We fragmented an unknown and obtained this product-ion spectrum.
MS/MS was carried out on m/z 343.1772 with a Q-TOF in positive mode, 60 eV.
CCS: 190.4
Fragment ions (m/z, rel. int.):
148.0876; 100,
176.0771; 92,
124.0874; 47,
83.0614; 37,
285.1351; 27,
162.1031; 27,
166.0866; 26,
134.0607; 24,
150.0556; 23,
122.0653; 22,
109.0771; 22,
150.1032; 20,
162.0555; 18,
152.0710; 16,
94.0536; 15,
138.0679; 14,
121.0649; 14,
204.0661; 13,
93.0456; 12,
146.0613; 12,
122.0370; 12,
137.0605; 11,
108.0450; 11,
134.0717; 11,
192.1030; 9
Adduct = [M+H]+
Formula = C18H22N4O3
Smiles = COc1cc(OC)cc(N2CCC(N(C)c3ccnc(C)n3)C2=O)c1
